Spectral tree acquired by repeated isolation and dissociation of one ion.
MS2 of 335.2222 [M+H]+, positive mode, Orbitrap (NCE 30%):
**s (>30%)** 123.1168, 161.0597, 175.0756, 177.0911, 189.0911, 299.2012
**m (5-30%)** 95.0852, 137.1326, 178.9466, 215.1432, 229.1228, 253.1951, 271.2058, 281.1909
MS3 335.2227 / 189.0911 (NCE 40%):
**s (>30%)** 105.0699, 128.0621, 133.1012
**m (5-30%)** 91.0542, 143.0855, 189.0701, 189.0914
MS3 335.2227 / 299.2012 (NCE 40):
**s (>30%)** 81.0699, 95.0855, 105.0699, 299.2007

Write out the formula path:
C20H31O4+, minus C8H18O2 gives C12H13O2+
C20H31O4+, minus H4O2 gives C20H27O2+
Formula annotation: C20H30O4
Can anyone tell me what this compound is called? 1,10a-dihydroxy-4,4,7,11b-tetramethyl-1,2,3,4a,5,6,6a,7,11,11a-decahydronaphtho[2,1-f][1]benzofuran-9-one
Predicted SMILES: CC1C2=CC(=O)OC2(O)CC2C1CCC1C(C)(C)CCC(O)C21C
